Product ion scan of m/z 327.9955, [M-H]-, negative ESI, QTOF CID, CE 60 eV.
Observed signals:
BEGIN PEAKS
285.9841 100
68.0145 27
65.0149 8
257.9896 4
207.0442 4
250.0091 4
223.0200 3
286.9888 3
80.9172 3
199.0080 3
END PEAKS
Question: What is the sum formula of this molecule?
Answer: C15H8ClN3O2S
Question: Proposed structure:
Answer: O=c1[nH]c(-c2ccon2)nc2cc(-c3ccccc3Cl)sc12
